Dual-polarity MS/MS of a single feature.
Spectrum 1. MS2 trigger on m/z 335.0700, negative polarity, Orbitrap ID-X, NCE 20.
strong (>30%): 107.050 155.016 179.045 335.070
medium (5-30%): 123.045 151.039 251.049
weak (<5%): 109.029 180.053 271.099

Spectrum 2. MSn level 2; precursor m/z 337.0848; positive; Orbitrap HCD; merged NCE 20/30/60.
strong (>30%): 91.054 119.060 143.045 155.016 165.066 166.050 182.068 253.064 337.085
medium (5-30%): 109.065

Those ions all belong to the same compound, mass 336.0773 from 335.0700 as [M-H]-; 336.0775 from 337.0848 as [M+H]+.
Question: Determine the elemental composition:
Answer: C15H16N2O5S
Question: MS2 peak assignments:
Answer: from the [M+H]+ precursor, 253.064 C11H13N2O3S+; 166.050 C8H8NO3+; 165.066 C8H9N2O2+; 155.016 C7H7O2S+; 91.054 C7H7+
Question: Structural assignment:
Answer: Cc1cc(=O)c(C(C)=O)c(NNS(=O)(=O)c2ccc(C)cc2)o1
Question: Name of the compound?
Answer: N'-(3-acetyl-4-hydroxy-6-methyl-2H-pyran-2-ylidene)-4-methylbenzenesulfonohydrazide
